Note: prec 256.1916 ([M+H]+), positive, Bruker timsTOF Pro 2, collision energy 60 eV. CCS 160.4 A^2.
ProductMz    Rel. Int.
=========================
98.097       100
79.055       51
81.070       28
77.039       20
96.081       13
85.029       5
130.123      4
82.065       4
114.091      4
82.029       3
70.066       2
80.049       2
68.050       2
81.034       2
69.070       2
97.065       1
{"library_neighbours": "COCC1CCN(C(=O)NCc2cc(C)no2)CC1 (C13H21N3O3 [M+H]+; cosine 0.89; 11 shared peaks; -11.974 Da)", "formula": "C14H25NO3", "smiles": "COCC1CCN(C(=O)CCC2CCCO2)CC1"}
